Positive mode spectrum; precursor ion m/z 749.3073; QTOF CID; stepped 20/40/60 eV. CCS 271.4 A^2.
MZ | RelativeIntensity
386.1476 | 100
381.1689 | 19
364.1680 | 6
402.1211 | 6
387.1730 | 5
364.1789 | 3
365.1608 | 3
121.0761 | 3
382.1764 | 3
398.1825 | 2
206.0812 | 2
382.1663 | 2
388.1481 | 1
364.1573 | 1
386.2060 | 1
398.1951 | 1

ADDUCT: [2M+Na]+
FORMULA: C21H21N3O3
RDBE: 13
SMILES: CC(C)N(Cc1nc2ccccc2c(=O)[nH]1)C(=O)c1ccc2c(c1)COC2
